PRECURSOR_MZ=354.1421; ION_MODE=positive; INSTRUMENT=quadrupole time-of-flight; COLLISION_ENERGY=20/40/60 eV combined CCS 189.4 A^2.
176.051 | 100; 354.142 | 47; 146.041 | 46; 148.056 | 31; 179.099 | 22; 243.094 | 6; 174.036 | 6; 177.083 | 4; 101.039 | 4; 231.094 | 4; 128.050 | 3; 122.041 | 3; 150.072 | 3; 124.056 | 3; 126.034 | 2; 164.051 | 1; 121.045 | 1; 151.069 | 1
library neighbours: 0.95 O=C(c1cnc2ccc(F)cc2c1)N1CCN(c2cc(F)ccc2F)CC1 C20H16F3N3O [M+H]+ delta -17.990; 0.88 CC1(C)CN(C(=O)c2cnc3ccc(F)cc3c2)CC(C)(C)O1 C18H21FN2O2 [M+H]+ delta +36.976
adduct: [M+H]+
neutral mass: 353.1340
formula: C20H17F2N3O
groups: amide, aniline nitrogen, benzene ring, pyridine, piperazine, aryl fluoride
smiles: O=C(c1cnc2ccc(F)cc2c1)N1CCN(c2ccccc2F)CC1
